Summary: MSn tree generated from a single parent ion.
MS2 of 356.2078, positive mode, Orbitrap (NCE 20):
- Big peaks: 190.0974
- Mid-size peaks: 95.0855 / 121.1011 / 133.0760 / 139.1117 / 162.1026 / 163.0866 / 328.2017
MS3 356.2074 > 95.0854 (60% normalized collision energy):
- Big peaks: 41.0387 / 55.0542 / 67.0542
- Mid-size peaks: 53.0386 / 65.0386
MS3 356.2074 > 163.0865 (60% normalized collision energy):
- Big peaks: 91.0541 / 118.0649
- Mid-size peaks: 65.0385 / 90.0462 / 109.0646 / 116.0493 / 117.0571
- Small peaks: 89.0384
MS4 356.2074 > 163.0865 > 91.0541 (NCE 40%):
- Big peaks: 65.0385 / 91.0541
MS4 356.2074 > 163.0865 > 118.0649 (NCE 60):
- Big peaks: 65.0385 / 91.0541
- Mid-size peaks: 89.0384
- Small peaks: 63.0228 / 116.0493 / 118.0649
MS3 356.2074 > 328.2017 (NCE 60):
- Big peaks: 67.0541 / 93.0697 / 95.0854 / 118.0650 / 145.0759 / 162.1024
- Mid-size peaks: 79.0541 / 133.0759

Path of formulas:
C19H26N5O2+ -(C12H15N5O2)-> C7H11+
C19H26N5O2+ -(N2)-> C19H26N3O2+
Question: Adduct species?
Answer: [M+H]+
Question: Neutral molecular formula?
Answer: C19H25N5O2
Question: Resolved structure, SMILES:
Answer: Cc1ccc(-c2nnn(CC(=O)NC3CCCC34CCOCC4)n2)cc1
